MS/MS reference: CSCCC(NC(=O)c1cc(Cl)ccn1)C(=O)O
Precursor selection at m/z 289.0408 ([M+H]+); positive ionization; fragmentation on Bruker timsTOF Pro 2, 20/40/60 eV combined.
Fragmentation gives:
| m/z | rel. int. |
|---|---|
| 111.9952 | 100 |
| 139.9900 | 34 |
| 195.0327 | 70 |
| 241.0381 | 45 |
| 243.0359 | 78 |
